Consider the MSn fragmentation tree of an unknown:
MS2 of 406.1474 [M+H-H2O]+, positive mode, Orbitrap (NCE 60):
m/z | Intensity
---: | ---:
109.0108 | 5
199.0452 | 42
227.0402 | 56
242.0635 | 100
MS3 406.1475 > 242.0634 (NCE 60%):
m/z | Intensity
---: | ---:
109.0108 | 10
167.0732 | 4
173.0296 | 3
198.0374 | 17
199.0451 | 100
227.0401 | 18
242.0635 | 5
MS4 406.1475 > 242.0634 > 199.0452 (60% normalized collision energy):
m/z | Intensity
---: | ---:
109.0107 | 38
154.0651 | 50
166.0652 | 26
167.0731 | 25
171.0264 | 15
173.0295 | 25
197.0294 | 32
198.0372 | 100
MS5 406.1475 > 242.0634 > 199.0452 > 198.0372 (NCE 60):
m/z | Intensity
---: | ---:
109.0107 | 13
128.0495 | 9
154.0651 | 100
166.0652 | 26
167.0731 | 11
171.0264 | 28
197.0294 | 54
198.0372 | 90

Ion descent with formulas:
C24H24NO3S+ -(C10H12O2)-> C14H12NOS+ -(C2H3O)-> C12H9NS+ -(H)-> C12H8NS+
FORMULA	C24H25NO4S
SMILES	COc1ccc(C(=O)CC(Sc2ccccc2N)c2ccc(OC)c(OC)c2)cc1
